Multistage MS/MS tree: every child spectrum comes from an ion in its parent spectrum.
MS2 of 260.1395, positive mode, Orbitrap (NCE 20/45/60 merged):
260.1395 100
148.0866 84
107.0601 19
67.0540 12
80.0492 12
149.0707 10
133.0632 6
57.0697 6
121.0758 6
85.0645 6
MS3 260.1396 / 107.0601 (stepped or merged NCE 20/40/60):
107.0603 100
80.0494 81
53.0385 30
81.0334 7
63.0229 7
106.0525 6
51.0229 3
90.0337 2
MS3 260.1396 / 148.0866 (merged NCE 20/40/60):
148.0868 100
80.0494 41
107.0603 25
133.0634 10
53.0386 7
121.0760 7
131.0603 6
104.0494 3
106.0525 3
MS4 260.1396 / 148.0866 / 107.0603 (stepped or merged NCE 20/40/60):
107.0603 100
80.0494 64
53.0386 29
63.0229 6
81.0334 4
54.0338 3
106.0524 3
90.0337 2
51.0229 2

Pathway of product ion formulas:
C14H18N3O2+, minus C6H8O2 gives C8H10N3+, minus C2H3N gives C6H7N2+
1. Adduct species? [M+H]+
2. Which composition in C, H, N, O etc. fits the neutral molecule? C14H17N3O2
3. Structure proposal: Cc1[nH]nc2cc(NC(=O)C3CCOCC3)ccc12
4. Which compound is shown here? N-(3-methyl-1H-indazol-6-yl)oxane-4-carboxamide
